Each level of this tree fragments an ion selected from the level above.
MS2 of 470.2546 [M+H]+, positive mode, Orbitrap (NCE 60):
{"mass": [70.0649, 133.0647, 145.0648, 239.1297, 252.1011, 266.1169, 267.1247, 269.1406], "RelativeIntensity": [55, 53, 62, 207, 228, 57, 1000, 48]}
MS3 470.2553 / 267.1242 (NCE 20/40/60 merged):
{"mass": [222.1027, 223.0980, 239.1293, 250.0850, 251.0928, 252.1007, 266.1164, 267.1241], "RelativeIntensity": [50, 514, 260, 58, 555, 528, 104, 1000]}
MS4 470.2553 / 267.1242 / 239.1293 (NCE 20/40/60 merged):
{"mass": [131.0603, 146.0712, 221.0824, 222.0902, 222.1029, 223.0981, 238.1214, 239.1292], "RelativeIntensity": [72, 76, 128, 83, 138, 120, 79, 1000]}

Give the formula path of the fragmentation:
C28H32N5O2+, minus C13H17NO gives C15H15N4O+, minus CO gives C14H15N4+
FORMULA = C28H31N5O2
SMILES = CC1(C)C(=O)N(C2CCc3c(O)cccc32)c2nc(Nc3cccc(CN4CCCC4)c3)ncc21
